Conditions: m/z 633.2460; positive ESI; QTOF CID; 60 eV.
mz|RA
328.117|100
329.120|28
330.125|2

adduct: [2M+Na]+
formula: C17H15N5O
